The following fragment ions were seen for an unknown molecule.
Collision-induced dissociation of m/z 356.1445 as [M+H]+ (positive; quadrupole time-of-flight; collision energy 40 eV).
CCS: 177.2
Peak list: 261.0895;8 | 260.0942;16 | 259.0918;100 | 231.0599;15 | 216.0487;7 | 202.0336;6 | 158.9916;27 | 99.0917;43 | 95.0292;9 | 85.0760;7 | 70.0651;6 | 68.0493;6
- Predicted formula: C16H22FN3O3S
- What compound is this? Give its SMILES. c1cc(S(=O)(=O)N2CCCN(C(=O)NC3CCC3)CC2)ccc1F
